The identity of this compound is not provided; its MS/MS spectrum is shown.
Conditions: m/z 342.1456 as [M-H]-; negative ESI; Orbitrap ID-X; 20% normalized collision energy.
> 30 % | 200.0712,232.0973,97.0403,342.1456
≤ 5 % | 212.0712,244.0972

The [M-H]- assignment implies a neutral mass of 342.1456 + 1.0073 = 343.1529 Da.
With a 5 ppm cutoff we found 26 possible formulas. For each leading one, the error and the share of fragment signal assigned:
C18H21N3O4 -1.0 ppm, 100%
C9H23FN7O4P -1.3 ppm, 100%
C10H23ClFN7O3 -1.8 ppm, 100%
C12H22N7O3P +2.0 ppm, 100%
C11H18FN9O3 +3.5 ppm, 100%
Parsimony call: C18H21N3O4 (-1.0 ppm, RDBE 10) beats C12H22N7O3P, which covers the fragments equally but needs more heteroatom kinds.
MS2 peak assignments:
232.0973 C13H14NO3-, loss of C5H6N2O
200.0712 C12H10NO2-, loss of C6H10N2O2
97.0403 C4H5N2O-, loss of C14H15NO3
This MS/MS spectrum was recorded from C1c2ccccc2CC1C(=O)NC(Cc1c[nH]n(C)c1=O)C(=O)OC, which has the formula C18H21N3O4.
